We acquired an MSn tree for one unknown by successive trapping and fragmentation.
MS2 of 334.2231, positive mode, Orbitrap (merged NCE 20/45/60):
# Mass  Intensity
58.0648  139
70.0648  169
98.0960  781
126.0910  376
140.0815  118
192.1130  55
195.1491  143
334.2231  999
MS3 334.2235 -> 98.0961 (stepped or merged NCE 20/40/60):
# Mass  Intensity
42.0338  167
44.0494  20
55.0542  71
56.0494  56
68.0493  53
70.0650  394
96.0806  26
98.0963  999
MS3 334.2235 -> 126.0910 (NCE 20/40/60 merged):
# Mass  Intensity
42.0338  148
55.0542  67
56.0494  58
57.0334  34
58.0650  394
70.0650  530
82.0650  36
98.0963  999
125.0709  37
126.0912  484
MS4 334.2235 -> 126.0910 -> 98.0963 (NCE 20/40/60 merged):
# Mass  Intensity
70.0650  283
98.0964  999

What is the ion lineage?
C17H28N5O2+ -(C11H16N4O2)-> C6H12N+
C17H28N5O2+ -(C10H16N4O)-> C7H12NO+ -(CO)-> C6H12N+
Q: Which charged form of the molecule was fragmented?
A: [M+H]+
Q: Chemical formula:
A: C17H27N5O2
Q: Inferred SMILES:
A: CN1CCCC(C(=O)N2CCC(Oc3ccc(N(C)C)nn3)C2)C1
